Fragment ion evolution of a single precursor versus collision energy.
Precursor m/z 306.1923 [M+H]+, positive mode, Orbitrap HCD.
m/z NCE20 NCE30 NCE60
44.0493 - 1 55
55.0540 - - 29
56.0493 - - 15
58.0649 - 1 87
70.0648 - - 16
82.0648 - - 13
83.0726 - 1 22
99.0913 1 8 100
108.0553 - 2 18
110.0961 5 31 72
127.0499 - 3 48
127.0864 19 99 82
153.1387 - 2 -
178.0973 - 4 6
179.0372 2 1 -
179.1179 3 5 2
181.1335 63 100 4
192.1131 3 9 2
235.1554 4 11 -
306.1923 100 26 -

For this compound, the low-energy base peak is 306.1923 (C15H24N5O2+) and the high-energy base peak is 99.0913 (C5H11N2+).
Give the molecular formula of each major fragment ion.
235.1554 C12H19N4O+; 181.1335 C10H17N2O+; 127.0864 C6H11N2O+; 110.0961 C7H12N+; 108.0553 C5H6N3+; 99.0913 C5H11N2+; 83.0726 C5H9N+; 82.0648 C5H8N+
From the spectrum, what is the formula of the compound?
C15H23N5O2
What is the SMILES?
Cn1cnc(C(=O)NC2CCN(C3CCN(C)C3=O)CC2)c1
